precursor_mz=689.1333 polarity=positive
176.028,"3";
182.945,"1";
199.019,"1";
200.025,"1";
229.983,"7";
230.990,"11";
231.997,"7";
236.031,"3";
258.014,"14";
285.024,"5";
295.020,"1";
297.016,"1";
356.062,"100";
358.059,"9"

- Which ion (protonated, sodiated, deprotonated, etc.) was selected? [2M+Na]+
- Exact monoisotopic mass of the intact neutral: 333.0718
- Neutral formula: C14H15N5OS2
- Major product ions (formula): 231.997 C8H7N3NaS2+
- What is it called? 2-[4-({[1-(5-ethyl-1,3,4-oxadiazol-2-yl)ethyl]sulfanyl}methyl)-1,3-thiazol-2-yl]pyrimidine
- Can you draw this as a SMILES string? CCc1nnc(C(C)SCc2csc(-c3ncccn3)n2)o1
- MS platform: Bruker timsTOF Pro 2
- Which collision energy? 60 eV
- Collision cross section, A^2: 238.4
